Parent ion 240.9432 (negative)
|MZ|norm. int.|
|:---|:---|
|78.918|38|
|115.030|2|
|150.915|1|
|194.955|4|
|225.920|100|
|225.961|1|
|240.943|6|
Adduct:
[M-H]-
From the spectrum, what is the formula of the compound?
C8H7BrN2S
Calc. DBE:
6
Does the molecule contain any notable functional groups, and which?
thioether, benzene ring, imidazole, aryl bromide
Inferred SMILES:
CSc1nc2ccc(Br)cc2[nH]1
What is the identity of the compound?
6-bromo-2-methylsulfanyl-1H-benzimidazole
Instrument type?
Orbitrap ID-X
Which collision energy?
NCE 45%
